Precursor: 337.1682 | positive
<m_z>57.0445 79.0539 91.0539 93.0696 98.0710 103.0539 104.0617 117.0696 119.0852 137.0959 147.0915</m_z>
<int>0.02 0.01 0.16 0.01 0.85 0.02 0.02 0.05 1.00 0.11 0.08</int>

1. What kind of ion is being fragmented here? [M+H]+
2. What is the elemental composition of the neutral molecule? C16H24N4O2S
3. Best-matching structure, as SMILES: Cc1cc(C)c(S(=O)(=O)NCC(C)n2nc(C)nc2C)c(C)c1
4. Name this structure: N-[2-(3,5-dimethyl-1H-1,2,4-triazol-1-yl)propyl]-2,4,6-trimethylbenzenesulfonamide
5. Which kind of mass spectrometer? Orbitrap ID-X
6. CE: NCE 60%
